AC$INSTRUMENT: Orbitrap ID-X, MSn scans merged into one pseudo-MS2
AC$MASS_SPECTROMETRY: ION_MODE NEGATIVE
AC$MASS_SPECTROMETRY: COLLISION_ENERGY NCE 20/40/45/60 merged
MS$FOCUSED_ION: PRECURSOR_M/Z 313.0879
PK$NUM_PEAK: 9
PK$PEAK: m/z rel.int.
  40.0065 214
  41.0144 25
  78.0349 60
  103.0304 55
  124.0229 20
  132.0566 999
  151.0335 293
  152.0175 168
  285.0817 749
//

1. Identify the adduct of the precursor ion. [M-H]-
2. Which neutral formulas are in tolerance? C14H20ClN2O2P (+0.3 ppm), C14H14N6OS (+0.6 ppm), C11H15FN6O2S (-3.0 ppm), C11H12F6N4 (-4.6 ppm); 32 CHNOPSFCl formulas within 5 ppm
3. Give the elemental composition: C14H14N6OS
4. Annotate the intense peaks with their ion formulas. 152.0175 C7H6NOS-, 78.0349 C5H4N-
5. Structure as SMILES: Cc1sc(-n2cnnn2)c(C(=O)NCc2ccccn2)c1C
